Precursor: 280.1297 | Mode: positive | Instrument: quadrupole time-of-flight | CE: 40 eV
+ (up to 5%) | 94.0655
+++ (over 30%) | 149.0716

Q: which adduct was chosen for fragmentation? [M+H]+. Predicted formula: C13H17N3O4. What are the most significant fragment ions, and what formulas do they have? 149.0716 C8H9N2O+. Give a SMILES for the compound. C1CCCc2[nH]nc(C(=O)N3CCOC(C(=O)O)C3)c21. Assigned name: 4-(4,5,6,7-tetrahydro-1H-indazole-3-carbonyl)morpholine-2-carboxylic acid.
